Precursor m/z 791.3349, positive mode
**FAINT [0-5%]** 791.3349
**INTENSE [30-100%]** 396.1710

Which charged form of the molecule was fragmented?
[2M+H]+
Assigned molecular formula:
C17H25N5O4S
DBE:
8
Which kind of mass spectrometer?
Bruker timsTOF Pro 2
Collision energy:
20 eV
CCS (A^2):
258.5
